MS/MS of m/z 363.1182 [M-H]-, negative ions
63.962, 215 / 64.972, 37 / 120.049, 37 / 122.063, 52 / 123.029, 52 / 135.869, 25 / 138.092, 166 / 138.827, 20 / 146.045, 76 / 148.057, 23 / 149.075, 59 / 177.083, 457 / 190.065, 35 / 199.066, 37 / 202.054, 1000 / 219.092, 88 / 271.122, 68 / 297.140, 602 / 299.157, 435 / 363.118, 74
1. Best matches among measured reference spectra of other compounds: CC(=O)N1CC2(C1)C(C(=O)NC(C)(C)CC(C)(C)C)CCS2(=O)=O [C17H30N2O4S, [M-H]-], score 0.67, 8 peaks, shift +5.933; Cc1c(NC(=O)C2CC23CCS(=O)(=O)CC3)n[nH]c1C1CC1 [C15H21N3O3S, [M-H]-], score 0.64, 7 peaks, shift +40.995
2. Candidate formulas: C18H21FN2O3S (-0.6 ppm), C9H22ClFN6O6 (-5.1 ppm), C12H17N10O2P (-5.2 ppm), C26H20S (-8.5 ppm); 112 CHNOPSFCl formulas within 10 ppm
3. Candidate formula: C18H21FN2O3S
4. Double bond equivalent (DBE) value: 9
5. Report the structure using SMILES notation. O=C(NCCc1c[nH]c2cc(F)ccc12)C1CC12CCS(=O)(=O)CC2
6. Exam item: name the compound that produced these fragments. N-[2-(6-fluoro-1H-indol-3-yl)ethyl]-6,6-dioxo-6lambda6-thiaspiro[2.5]octane-1-carboxamide
7. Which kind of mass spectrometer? Bruker timsTOF Pro 2
8. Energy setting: 40 eV
9. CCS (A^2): 185.9
